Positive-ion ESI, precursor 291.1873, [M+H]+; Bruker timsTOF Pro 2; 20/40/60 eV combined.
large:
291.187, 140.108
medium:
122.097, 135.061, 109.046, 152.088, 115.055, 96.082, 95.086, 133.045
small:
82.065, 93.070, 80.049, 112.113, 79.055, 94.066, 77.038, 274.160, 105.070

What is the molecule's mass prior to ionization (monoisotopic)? 290.1794
Exercise: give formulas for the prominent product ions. 152.088 C9H11FN+, 140.108 C8H14NO+, 135.061 C9H8F+, 133.045 C9H6F+, 109.046 C7H6F+, 96.082 C6H10N+, 95.086 C7H11+, 82.065 C5H8N+
Name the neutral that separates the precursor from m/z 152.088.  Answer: C8H13NO
Formula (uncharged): C17H23FN2O
Sum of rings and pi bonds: 7
Please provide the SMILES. C1(c2cccc(F)c2)CC1NC(=O)CCC1CCNCC1
Name: N-[2-(3-fluorophenyl)cyclopropyl]-3-(piperidin-4-yl)propanamide
